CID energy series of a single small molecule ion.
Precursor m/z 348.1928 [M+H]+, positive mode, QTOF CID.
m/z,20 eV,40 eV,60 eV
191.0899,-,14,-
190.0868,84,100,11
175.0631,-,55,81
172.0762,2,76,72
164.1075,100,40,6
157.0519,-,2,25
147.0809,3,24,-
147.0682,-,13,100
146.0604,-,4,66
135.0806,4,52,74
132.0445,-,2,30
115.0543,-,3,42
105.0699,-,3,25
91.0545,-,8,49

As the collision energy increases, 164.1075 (C10H14NO+) gives way to 147.0682 (C9H9NO+) as the dominant ion.
Fragments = 190.0868 C11H12NO2+, 175.0631 C10H9NO2+, 172.0762 C11H10NO+, 164.1075 C10H14NO+, 157.0519 C10H7NO+, 147.0809 C10H11O+, 147.0682 C9H9NO+, 146.0604 C9H8NO+
Formula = C18H25N3O4
Smiles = COC(=O)N1CCC(NC(=O)N2CCc3ccc(OC)cc3C2)CC1
